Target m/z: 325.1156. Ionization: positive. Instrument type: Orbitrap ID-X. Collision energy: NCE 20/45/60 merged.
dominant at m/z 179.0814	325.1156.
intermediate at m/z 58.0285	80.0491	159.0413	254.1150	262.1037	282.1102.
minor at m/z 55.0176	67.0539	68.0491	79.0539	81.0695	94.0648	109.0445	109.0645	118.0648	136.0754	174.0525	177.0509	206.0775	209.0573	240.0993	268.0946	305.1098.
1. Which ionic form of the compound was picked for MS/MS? [M+H]+
2. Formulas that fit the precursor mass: C16H15F3N2O2 (-0.7 ppm), C8H19F3N4O4S (+1.3 ppm), C11H21FN4O2S2 (-2.1 ppm), C10H21Cl2F3N4 (-3.7 ppm); 32 CHNOPSFCl formulas within 5 ppm
3. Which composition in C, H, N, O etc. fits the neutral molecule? C16H15F3N2O2
4. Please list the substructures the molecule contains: ketone; urea; benzene ring; trifluoromethyl
5. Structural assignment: CN1C(=O)NC(c2cccc(C(F)(F)F)c2)C2=C1CCCC2=O
